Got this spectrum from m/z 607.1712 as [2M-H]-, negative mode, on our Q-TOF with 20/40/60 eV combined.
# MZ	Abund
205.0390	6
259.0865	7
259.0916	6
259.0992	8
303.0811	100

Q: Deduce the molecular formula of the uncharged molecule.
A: C15H16N2O3S
Q: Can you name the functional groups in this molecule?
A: carboxylic acid; amide; pyrrolidine; thiophene
Q: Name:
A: 1-{1-[(thiophen-2-yl)methyl]-1H-pyrrole-2-carbonyl}pyrrolidine-3-carboxylic acid
Q: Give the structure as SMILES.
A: O=C(O)C1CCN(C(=O)c2cccn2Cc2cccs2)C1
